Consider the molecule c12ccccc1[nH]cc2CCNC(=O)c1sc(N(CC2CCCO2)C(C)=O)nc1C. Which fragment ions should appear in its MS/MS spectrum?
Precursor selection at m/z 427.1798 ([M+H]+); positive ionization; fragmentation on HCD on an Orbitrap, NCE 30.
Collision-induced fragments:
{225.0693:1.000, 267.0799:0.288, 130.0650:0.131, 385.1702:0.087, 131.0685:0.077, 269.0702:0.024, 270.0728:0.020}
